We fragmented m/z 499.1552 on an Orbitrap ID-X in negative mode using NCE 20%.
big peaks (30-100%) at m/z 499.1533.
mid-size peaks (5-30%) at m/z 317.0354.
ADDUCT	[M-H]-
NEUTRAL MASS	500.1627
CANDIDATE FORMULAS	C25H26ClFN4O4 (-0.4 ppm), C21H30ClF4N2O3P (+1.2 ppm), C12H34Cl2N10O3S2 (-1.8 ppm), C26H22ClFN8 (-3.0 ppm), C17H23F2N10O4P (+3.1 ppm); 208 CHNOPSFCl formulas within 5 ppm
FORMULA	C25H26ClFN4O4
SMILES	COc1cc2ncnc(Nc3ccc(F)c(Cl)c3)c2cc1OCCN1CC2(CC2)C2(C1)OCCO2
NAME	Simotinib
